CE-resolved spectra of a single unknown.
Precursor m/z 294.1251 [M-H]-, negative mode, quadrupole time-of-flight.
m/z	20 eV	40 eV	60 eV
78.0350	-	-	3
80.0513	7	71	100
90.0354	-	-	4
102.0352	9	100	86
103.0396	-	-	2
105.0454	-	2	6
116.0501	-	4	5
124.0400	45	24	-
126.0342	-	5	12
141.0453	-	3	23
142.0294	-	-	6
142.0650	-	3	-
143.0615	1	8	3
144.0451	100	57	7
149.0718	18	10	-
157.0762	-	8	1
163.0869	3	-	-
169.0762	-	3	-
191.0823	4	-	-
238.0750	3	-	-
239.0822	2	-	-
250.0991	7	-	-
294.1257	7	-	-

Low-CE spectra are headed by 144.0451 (C9H6NO-); high-CE spectra are headed by 80.0513 (C5H6N-).
Fragment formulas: 149.0718 C8H9N2O-; 144.0451 C9H6NO-; 141.0453 C9H5N2-; 126.0342 C9H4N-; 102.0352 C7H4N-; 80.0513 C5H6N-
Formula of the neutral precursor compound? C17H17N3O2
What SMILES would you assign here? Cc1cc[nH]c1C(=O)N1CCOC(c2cccc(C#N)c2)C1
